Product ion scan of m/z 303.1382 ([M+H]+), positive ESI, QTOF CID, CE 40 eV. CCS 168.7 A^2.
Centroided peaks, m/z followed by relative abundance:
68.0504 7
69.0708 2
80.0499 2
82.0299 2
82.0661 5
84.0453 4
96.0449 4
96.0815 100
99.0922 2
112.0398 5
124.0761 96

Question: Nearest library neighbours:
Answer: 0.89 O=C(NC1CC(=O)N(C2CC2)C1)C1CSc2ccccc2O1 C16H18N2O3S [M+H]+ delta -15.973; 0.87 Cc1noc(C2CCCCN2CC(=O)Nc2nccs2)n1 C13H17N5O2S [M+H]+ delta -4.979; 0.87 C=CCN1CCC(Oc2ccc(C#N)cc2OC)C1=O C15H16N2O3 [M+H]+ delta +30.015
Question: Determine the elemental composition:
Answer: C13H22N2O4S
Question: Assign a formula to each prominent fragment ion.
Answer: 124.0761 C7H10NO+, 112.0398 C5H6NO2+, 96.0815 C6H10N+, 82.0661 C5H8N+, 68.0504 C4H6N+
Question: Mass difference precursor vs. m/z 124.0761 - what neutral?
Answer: C6H13NO3S
Question: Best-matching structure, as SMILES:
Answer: C1CC1N1CC(NC(=O)CS(=O)(=O)C(C)(C)C)CC1=O
